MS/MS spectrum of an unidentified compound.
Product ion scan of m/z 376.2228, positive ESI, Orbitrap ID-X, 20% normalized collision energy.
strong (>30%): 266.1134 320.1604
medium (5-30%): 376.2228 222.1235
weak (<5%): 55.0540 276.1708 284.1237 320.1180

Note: [M+H]+ assumed; M = 376.2228 - 1.0073 = 375.2155 Da.
There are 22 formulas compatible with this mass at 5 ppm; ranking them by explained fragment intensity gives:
C10H27F2N9O4 +0.3 ppm, 97%
C20H29N3O4 -0.8 ppm, 97%
C11H31FN7O4P -1.0 ppm, 89%
C20H35ClFNS -2.0 ppm, 89%
C18H31F2N3OS -0.2 ppm, 88%
Tie-break: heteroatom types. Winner C20H29N3O4 (-0.8 ppm, RDBE 8); runner-up C10H27F2N9O4 needs more element kinds.
How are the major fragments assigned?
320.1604 C16H22N3O4+, loss of butene (C4H8)
266.1134 C12H16N3O4+, loss of C8H14
222.1235 C11H16N3O2+, loss of C9H14O2
55.0540 C4H7+, loss of C16H23N3O4
Give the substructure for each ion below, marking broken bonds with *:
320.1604 *Oc1cc(C(=O)N2CCN(C(=O)OC(C)(C)C)CC2C)ccn1
266.1134 *OC(=O)N1CCN(C(=O)c2ccnc(O*)c2)C(C)C1
222.1235 *Oc1cc(C(=O)N2CCN(*)CC2C)ccn1
55.0540 *CC1CC1
Spectrum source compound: CC1CN(C(=O)OC(C)(C)C)CCN1C(=O)c1ccnc(OCC2CC2)c1, C20H29N3O4.
